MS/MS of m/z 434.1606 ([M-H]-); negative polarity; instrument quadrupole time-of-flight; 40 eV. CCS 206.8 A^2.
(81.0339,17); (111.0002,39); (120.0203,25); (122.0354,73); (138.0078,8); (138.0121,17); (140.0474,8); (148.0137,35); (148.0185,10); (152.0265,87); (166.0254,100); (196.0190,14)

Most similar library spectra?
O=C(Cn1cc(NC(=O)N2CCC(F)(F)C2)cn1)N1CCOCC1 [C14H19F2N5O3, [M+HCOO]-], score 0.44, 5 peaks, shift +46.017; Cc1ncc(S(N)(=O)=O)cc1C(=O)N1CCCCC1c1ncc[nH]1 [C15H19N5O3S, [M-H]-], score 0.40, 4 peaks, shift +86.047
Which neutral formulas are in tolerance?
C20H26ClN5O4 (+1.3 ppm), C18H30NO9P (+4.7 ppm), C13H29N3O13 (-5.0 ppm), C14H24F2N9O3P (-6.7 ppm); 166 CHNOPSFCl formulas within 10 ppm
Proposed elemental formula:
C20H26ClN5O4
Tentative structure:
CC1CN(C(=O)Cn2cc(NC(=O)NC(CO)c3ccc(Cl)cc3)cn2)CC(C)O1
